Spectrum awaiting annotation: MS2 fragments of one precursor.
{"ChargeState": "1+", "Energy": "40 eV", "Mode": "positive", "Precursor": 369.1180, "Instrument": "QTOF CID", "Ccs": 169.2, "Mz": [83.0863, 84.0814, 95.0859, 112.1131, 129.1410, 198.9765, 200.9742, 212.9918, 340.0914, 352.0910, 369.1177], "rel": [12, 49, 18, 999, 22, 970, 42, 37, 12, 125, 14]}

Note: [M+H]+ assumed; M = 369.1180 - 1.0073 = 368.1107 Da.
The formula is C17H25BrN2O2 (+2.1 ppm, RDBE 6).
Can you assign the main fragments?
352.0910 C17H23BrNO2+, loss of ammonia (H3N)
212.9918 C9H10BrO+, loss of C8H16N2O
198.9765 C8H8BrO+, loss of C9H18N2O
112.1131 C7H14N+, loss of C10H12BrNO2
84.0814 C5H10N+, loss of C12H16BrNO2; tetrahydropyridinium (piperidine type)
Bond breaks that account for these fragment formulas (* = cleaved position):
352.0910 *C(C)C1CCCN(C(=O)CCc2ccc(OC)c(Br)c2)C1
212.9918 *CCc1ccc(OC)c(Br)c1
198.9765 *Cc1ccc(OC)c(Br)c1
Conclusion: 1-[3-(1-aminoethyl)piperidin-1-yl]-3-(3-bromo-4-methoxyphenyl)propan-1-one, C17H25BrN2O2, COc1ccc(CCC(=O)N2CCCC(C(C)N)C2)cc1Br.
